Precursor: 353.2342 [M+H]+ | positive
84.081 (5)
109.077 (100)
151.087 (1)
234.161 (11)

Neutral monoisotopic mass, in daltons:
352.2263
Best-fit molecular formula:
C21H28N4O
Label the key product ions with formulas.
234.161 C13H20N3O+; 109.077 C6H9N2+; 84.081 C5H10N+
Proposed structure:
Cc1c(CCC(=O)N2CCCC2CN2CCc3ccccc32)cnn1C
Substance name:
1-{2-[(2,3-dihydro-1H-indol-1-yl)methyl]pyrrolidin-1-yl}-3-(1,5-dimethyl-1H-pyrazol-4-yl)propan-1-one
Which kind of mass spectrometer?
Bruker timsTOF Pro 2
Energy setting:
40 eV
CCS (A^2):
183.1
